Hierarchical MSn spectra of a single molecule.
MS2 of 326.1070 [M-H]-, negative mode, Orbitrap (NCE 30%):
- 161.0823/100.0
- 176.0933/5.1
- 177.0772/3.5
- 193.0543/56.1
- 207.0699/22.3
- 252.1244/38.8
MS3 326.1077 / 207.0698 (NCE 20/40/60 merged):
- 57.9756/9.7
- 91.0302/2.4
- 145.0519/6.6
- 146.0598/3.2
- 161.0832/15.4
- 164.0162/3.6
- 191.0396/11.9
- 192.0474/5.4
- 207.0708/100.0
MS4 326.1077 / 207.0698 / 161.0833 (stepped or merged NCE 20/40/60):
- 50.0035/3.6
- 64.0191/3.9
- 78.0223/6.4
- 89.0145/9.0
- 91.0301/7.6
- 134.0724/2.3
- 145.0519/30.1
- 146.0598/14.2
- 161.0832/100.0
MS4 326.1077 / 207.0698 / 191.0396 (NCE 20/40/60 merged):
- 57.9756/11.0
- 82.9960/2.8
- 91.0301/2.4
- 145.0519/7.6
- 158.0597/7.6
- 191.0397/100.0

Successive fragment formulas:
C16H16N5OS-, minus C7H5NO gives C9H11N4S-, minus CH2S gives C8H9N4-
C16H16N5OS-, minus C7H5NO gives C9H11N4S-, minus CH4 gives C8H7N4S-
Question: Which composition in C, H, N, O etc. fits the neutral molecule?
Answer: C16H17N5OS
Question: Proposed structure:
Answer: CC(C)c1nnc2ccc(SCC(=O)Nc3ccccc3)nn12
